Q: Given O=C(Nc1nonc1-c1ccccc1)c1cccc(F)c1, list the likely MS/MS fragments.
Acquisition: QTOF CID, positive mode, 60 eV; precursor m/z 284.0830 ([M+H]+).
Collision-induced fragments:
mz_values: [74.0159, 75.0236, 77.0391, 95.0299, 103.0423, 105.0343, 113.0403, 123.0267]
intensity_values: [11, 18, 9, 100, 6, 3, 2, 19]
Ion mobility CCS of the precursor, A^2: 160.0
